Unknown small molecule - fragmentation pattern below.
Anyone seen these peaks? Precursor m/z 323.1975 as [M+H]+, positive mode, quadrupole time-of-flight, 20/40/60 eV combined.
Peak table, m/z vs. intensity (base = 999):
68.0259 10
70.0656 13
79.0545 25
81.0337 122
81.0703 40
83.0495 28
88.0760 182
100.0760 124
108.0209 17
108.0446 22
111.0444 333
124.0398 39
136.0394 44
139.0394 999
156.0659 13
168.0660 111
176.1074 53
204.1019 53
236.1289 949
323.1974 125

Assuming [M+H]+, subtracting the adduct gives 323.1975 - 1.0073 = 322.1902 Da for the neutral.
Candidates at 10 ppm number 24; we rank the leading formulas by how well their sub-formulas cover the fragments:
C17H26N2O4 +3.0 ppm, 100%
C15H28F2N2OS +3.7 ppm, 82%
C12H27ClN6O2 +5.7 ppm, 79%
C10H23FN8O3 +7.8 ppm, 62%
Note: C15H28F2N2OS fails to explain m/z 111.0444, but C17H26N2O4 accounts for it as C6H7O2+.
Fragments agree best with C17H26N2O4, which has 6 rings plus double bonds and a +3.0 ppm error.
Peak-by-peak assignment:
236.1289 C13H18NO3+, loss of morpholine (C4H9NO)
168.0660 C8H10NO3+, loss of C9H17NO
139.0394 C7H7O3+, loss of C10H20N2O
111.0444 C6H7O2+, loss of C11H20N2O2
100.0760 C5H10NO+, loss of C12H17NO3; methylene-morpholinium
88.0760 C4H10NO+, loss of C13H17NO3
81.0337 C5H5O+, loss of C12H22N2O3
The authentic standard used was 4-{1-[5-(methoxymethyl)furan-2-carbonyl]-4-methylpiperidin-4-yl}morpholine, C17H26N2O4, SMILES COCc1ccc(C(=O)N2CCC(C)(N3CCOCC3)CC2)o1.
